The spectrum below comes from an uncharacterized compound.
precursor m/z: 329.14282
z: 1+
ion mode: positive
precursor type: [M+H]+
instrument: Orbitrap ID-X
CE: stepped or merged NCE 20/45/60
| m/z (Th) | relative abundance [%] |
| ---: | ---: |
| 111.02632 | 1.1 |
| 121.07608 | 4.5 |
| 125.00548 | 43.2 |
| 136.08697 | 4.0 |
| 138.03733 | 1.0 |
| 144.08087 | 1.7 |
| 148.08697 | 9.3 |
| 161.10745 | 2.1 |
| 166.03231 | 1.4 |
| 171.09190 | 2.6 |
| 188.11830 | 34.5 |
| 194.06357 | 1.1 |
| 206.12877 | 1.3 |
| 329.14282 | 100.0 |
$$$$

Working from [M+H]+: M = 329.14282 - 1.0073 = 328.1355 Da.
Mass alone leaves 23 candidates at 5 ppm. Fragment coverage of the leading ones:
C17H20N4OS -0.7 ppm, 100%
C14H18F2N4O3 +2.6 ppm, 56%
C14H21FN4O2S -4.2 ppm, 100%
Result: C17H20N4OS (-0.7 ppm, RDBE 10). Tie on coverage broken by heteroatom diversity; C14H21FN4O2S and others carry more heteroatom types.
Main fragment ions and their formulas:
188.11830 C11H14N3+, loss of C6H7NOS
148.08697 C8H10N3+, loss of C9H11NOS
136.08697 C7H10N3+, loss of C10H11NOS
125.00548 C6H5OS+, loss of C11H16N4
121.07608 C7H9N2+, loss of C10H12N2OS
Here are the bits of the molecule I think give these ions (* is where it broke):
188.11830 *C1CCN(c2ncnc3c2CCC3)C1
136.08697 *N(*)c1ncnc2c1CCC2
125.00548 *C(=O)c1ccc(C)s1
121.07608 *c1ncnc2c1CCC2
These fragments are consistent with N-(1-{5H,6H,7H-CYCLOPENTA[D]PYRIMIDIN-4-YL}PYRROLIDIN-3-YL)-5-METHYLTHIOPHENE-2-CARBOXAMIDE, C17H20N4OS (Cc1ccc(C(=O)NC2CCN(c3ncnc4c3CCC4)C2)s1).
